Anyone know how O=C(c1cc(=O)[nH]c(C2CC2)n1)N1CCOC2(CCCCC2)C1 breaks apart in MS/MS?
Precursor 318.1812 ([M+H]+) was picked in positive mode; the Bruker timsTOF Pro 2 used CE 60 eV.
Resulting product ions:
S > 30 %	67.054 [C5H7+] 68.050 [C4H6N+] 95.086 [C7H11+] 135.055 [C7H7N2O+] 162.066 [C8H8N3O+]
M 5–30 %	65.039 [C5H5+] 68.013 [C3H2NO+] 77.039 [C6H5+] 79.054 [C6H7+] 80.050 [C5H6N+] 82.066 [C5H8N+] 91.054 [C7H7+] 93.070 [C7H9+] 95.024 [C4H3N2O+] 110.097 [C7H12N+] 124.113 [C8H14N+]
W ≤ 5 %	80.062 [C6H8+] 94.066 [C6H8N+] 107.060 [C6H7N2+] 163.049 [C8H7N2O2+]
Ion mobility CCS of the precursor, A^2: 180.7
